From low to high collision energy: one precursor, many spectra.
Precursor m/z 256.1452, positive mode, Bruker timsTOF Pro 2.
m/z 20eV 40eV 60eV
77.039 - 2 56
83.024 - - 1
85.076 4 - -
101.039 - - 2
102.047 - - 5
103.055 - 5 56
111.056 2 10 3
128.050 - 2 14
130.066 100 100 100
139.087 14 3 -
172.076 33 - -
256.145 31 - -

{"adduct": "[M+H]+", "fragments": "172.076 C11H10NO+, 139.087 C7H11N2O+, 130.066 C9H8N+, 128.050 C9H6N+, 77.039 C6H5+", "formula": "C15H17N3O", "smiles": "N#CCCN(C)C(=O)CCn1ccc2ccccc21"}
